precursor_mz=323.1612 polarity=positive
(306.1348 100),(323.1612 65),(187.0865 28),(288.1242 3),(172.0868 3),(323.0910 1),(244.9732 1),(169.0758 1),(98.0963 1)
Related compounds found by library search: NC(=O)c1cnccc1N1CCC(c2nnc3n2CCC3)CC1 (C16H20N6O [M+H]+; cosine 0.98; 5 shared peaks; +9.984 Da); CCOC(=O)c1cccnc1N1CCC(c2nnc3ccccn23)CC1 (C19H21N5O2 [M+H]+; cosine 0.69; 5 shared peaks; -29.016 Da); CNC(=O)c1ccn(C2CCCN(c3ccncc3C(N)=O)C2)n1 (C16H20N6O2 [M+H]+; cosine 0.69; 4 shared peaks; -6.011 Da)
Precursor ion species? [M+H]+
State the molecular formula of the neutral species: C17H18N6O
Report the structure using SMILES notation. NC(=O)c1cnccc1N1CCC(c2nnc3ccccn23)CC1
Instrument: Orbitrap ID-X
Which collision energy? NCE 20%
